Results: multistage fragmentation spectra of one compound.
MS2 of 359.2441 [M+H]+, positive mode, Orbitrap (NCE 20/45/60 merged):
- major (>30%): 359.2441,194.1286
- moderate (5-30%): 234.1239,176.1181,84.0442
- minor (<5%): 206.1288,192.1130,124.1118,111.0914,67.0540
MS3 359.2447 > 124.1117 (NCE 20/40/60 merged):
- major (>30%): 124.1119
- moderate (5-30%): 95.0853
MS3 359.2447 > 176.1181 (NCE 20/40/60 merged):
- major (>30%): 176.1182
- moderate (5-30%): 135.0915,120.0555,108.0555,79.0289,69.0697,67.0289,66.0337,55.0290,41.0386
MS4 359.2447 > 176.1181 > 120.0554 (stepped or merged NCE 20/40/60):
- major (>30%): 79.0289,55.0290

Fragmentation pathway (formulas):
C20H31N4O2+ -(C12H17N3O2)-> C8H14N+
C20H31N4O2+ -(C10H17NO2)-> C10H14N3+ -(C4H8)-> C6H6N3+
Elemental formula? C20H30N4O2. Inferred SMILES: Cc1cc(=O)n(CC(=O)NCCC2=CCCCC2)c(N2CCCCC2)n1. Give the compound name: N-[2-(CYCLOHEX-1-EN-1-YL)ETHYL]-2-[4-METHYL-6-OXO-2-(PIPERIDIN-1-YL)-1,6-DIHYDROPYRIMIDIN-1-YL]ACETAMIDE.
